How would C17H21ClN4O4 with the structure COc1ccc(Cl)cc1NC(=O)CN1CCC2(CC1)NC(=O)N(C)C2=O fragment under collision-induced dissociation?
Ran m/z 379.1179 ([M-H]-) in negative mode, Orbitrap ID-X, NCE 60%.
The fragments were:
s 30-100%	140.9979 / 142.0057 / 167.9849
m 5-30%	81.0452 / 156.0210 / 166.0613 / 194.0923
w 0-5%	151.9913
